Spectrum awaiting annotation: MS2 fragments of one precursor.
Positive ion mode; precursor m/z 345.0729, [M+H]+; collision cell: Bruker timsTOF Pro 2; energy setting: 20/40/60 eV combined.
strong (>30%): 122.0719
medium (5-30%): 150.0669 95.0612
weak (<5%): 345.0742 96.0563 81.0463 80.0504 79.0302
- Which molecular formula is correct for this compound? C14H12ClF3N4O
- Tentative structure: CN(CC(=O)Nc1ccc(Cl)c(C(F)(F)F)c1)c1ncccn1
- Chemical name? N-[4-chloro-3-(trifluoromethyl)phenyl]-2-[methyl(pyrimidin-2-yl)amino]acetamide
